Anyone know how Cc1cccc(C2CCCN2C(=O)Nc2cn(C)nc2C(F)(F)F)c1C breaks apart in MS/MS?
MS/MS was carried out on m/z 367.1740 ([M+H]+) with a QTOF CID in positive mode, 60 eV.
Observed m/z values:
**over 30%** 70.0650 [C4H8N+], 105.0700 [C8H9+], 119.0857 [C9H11+], 129.0700 [C10H9+], 144.0938, 172.0321 [C6H4F2N3O+]
**5 to 30%** 91.0542 [C7H7+], 115.0543 [C9H7+], 117.0696 [C9H9+], 128.0624 [C5H7FN3+], 131.0853 [C10H11+], 143.0859 [C11H11+]
CCS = 181.5
